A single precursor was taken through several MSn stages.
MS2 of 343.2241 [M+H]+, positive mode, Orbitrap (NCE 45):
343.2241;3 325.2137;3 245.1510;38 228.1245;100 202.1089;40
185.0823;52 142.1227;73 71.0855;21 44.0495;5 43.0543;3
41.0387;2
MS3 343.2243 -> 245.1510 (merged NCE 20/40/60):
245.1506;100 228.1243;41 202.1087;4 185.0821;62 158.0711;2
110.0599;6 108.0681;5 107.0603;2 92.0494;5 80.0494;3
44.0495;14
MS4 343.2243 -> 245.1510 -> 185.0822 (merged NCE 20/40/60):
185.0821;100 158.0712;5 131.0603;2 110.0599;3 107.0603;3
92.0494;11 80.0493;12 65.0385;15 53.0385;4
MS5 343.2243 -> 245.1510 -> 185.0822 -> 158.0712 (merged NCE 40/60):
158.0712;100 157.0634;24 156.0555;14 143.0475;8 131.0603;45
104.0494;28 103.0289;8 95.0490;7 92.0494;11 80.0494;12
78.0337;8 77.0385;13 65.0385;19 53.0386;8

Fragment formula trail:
C18H27N6O+ -(C6H10O)-> C12H17N6+ -(C2H8N2)-> C10H9N4+ -(CHN)-> C9H8N3+
formula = C18H26N6O
smiles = CCC(CC)C(=O)NCCNc1ccc(Nc2cccc(C)n2)nn1
